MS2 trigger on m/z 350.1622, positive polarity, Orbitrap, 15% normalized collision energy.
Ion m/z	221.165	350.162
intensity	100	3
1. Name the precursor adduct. [M+H]+
2. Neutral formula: C18H24ClN3O2
3. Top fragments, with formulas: 221.165 C13H21N2O+
4. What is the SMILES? CC(C)c1ocnc1CN1CCC(COc2ccncc2Cl)CC1
